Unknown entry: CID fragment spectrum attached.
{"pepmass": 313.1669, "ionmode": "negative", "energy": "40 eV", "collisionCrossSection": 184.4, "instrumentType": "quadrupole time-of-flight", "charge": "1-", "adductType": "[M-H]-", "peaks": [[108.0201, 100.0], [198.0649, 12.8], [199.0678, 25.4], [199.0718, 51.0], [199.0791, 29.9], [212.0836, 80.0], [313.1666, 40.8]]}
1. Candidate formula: C17H22N4O2
2. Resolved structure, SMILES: Cc1ccccc1C(=O)Nc1cnn(CCN2CCOCC2)c1
